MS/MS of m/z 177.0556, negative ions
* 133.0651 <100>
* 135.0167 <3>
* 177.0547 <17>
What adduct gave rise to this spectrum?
[M-H]-
Possible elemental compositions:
C8H12F2S (+0.6 ppm), C10H10O3 (-0.7 ppm), C5H11ClN4O (+4.1 ppm)
Which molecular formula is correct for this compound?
C10H10O3
Which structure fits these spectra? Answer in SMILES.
Cc1cccc2c1CC(C(=O)O)O2
Instrument:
Orbitrap ID-X
CE:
NCE 20%
